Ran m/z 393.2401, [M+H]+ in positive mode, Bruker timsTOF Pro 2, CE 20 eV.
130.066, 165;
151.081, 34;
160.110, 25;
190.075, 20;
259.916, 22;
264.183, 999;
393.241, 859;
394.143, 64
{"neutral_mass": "392.2325", "candidate_formulas": "C22H28N6O (+0.9 ppm), C21H32N2O5 (+4.3 ppm), C17H34FN4O3P (-6.2 ppm), C15H33N6O4P (+7.0 ppm), C19H32N6OS (-7.7 ppm); 48 CHNOPSFCl formulas within 10 ppm", "formula": "C22H28N6O", "fragments": "264.183 C13H22N5O+, 130.066 C9H8N+", "smiles": "c1nc(N2CCOCC2)cc(N2CCCC(NCc3cccc4[nH]ccc34)C2)n1"}
